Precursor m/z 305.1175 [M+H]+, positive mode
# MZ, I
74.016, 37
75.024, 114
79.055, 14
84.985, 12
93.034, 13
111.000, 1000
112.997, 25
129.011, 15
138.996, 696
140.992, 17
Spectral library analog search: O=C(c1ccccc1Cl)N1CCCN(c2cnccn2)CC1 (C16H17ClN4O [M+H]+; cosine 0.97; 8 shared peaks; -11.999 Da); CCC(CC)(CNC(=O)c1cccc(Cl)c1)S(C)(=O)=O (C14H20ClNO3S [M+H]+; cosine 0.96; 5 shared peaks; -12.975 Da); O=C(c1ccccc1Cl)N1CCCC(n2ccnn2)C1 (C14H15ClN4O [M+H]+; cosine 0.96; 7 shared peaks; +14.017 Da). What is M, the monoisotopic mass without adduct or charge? 304.1091. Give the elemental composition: C15H17ClN4O. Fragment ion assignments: 138.996 C7H4ClO+; 111.000 C6H4Cl+; 75.024 C6H3+; 74.016 C6H2+. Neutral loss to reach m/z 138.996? C8H14N4. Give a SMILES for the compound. C1CN(C(=O)c2ccccc2Cl)CCCC1n1ccnn1. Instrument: Bruker timsTOF Pro 2. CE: 60 eV.
